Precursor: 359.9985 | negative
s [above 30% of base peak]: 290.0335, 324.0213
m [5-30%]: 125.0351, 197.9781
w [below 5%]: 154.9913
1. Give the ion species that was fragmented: [M+Cl]-
2. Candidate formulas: C13H12ClN3O3S (+1.0 ppm), C14H7F4N3S (-1.8 ppm), C9H10F6NO3P (-3.5 ppm), C9H10F3N5OS2 (+3.7 ppm), C8H12ClF4N3O2S (+5.0 ppm); 50 CHNOPSFCl formulas within 5 ppm
3. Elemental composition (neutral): C13H12ClN3O3S
4. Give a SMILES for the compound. O=C(CSCc1cc(=O)[nH]c(=O)[nH]1)Nc1ccc(Cl)cc1
5. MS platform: Orbitrap ID-X
6. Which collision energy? NCE 20%
